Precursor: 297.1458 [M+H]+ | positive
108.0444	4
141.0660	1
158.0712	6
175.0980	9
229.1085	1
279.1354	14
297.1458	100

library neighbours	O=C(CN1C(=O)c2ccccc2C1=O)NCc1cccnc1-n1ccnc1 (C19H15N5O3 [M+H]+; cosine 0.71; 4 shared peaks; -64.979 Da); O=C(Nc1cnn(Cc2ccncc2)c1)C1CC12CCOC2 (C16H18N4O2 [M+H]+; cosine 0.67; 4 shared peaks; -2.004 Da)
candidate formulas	C15H16N6O (-0.1 ppm), C17H19F3O (-0.9 ppm), C20H18F2 (+2.9 ppm), C14H20N2O5 (+4.4 ppm); 17 CHNOPSFCl formulas within 5 ppm
formula	C15H16N6O
fragments	279.1354 C15H15N6+, 175.0980 C9H11N4+, 158.0712 C9H8N3+
rdbe	11
smiles	CCc1cc(C(=O)NCc2cccnc2-n2ccnc2)n[nH]1
instrument	Orbitrap ID-X
collision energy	20% (normalized)
